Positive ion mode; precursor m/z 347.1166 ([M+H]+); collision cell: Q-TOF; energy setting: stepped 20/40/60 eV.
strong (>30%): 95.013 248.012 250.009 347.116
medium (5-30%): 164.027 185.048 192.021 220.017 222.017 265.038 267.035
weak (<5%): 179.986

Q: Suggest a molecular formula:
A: C18H19ClN2O3
Q: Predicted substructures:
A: amide; benzene ring; furan; aryl chloride
Q: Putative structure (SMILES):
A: O=C(Nc1ccc(Cl)c(C(=O)NC2CCCCC2)c1)c1ccco1
